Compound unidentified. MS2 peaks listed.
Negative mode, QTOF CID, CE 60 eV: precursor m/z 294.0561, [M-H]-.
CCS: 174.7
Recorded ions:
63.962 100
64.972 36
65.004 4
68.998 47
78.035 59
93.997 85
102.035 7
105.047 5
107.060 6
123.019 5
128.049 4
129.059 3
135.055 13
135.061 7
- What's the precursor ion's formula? C12H12N3O4S-
- From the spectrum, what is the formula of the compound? C12H13N3O4S
- Degree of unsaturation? 8
- Report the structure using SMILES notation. CNS(=O)(=O)c1cc(C(=O)NCc2cccnc2)co1
- What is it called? 5-(methylsulfamoyl)-N-[(pyridin-3-yl)methyl]furan-3-carboxamide
